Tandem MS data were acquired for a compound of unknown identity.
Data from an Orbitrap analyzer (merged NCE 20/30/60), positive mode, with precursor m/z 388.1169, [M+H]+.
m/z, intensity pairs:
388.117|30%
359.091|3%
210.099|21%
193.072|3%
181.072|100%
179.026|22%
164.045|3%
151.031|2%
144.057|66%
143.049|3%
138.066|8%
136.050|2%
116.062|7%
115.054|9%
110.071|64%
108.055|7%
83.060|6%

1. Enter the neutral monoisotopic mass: 387.1098
2. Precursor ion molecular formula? C18H19ClN5O3+
3. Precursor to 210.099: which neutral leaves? C10H7ClO
4. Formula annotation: C18H18ClN5O3
5. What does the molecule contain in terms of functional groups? amide; imide; urea; benzene ring; imidazole; aryl chloride
6. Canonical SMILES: Cn1ccnc1C1(CNC(=O)C2CC2c2ccc(Cl)cc2)NC(=O)NC1=O
